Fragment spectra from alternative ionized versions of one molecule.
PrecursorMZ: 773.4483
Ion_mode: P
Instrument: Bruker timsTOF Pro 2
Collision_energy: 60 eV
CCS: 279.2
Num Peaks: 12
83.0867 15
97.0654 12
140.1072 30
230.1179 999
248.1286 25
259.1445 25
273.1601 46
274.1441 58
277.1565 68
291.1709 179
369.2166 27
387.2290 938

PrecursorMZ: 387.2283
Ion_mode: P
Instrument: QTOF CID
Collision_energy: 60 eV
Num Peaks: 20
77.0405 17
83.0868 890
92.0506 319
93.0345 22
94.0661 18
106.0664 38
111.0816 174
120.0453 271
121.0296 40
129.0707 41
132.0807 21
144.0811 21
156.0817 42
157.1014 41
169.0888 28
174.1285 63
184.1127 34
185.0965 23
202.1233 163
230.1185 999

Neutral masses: 386.2205 from 773.4483 as [2M+H]+; 386.2210 from 387.2283 as [M+H]+.
{"formula": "C22H30N2O4", "fragments": "from the [M+H]+ precursor, 230.1185 C14H16NO2+; 120.0453 C7H6NO+; 111.0816 C7H11O+; 92.0506 C6H6N+; 83.0868 C6H11+", "smiles": "O=C(Nc1cccc(C(=O)N2CCOC3(CCOCC3)C2)c1)C1CCCCC1"}
